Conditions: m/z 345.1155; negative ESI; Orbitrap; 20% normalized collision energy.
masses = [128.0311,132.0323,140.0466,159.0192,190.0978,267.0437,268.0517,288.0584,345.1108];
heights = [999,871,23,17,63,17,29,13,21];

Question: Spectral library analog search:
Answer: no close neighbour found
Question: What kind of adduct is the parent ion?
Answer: [M-H]-
Question: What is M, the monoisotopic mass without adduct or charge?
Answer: 346.1241
Question: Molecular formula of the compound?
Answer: C17H16F2N4O2
Question: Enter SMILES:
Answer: CN(C)Cc1noc2ccc(NC(=O)Nc3c(F)cccc3F)cc12
